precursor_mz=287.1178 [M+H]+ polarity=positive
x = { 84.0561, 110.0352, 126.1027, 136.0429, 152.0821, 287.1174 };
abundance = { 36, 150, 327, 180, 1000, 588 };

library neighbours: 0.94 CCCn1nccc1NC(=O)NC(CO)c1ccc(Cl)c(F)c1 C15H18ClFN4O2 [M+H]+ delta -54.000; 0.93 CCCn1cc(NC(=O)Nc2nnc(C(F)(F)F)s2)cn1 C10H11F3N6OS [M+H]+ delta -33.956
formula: C11H18N4O3S
fragments: 152.0821 C7H10N3O+; 136.0429 C4H10NO2S+; 126.1027 C6H12N3+; 110.0352 C4H4N3O+; 84.0561 C3H6N3+
groups: sulfone, urea, pyrazole
name: 1-(1,1-dioxo-1lambda6-thiolan-3-yl)-3-[1-(propan-2-yl)-1H-pyrazol-3-yl]urea
smiles: CC(C)n1ccc(NC(=O)NC2CCS(=O)(=O)C2)n1
instrument: Bruker timsTOF Pro 2
collision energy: 20 eV
ccs: 168.4
